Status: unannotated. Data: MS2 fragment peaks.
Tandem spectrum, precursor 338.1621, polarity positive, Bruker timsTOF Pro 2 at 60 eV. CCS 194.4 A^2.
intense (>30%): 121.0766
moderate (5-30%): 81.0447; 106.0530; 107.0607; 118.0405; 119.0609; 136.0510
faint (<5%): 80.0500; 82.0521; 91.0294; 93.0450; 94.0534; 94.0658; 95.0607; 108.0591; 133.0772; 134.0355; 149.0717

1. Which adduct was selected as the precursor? [M+H]+
2. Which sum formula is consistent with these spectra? C18H19N5O2
3. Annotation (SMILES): c1cn2c(n1)CCCC2c1nc(-c2ccc(OCC3CC3)nc2)no1
